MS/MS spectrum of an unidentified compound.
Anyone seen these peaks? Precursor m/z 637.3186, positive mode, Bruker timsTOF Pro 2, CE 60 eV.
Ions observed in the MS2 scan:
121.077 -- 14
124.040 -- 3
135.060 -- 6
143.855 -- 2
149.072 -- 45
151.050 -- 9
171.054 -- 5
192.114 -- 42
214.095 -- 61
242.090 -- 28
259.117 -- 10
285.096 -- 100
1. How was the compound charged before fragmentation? [2M+Na]+
2. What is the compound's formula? C14H21N5O3
3. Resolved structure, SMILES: CCNC(=O)NC(=O)CN(C)CC(=O)Nc1cccc(C)n1
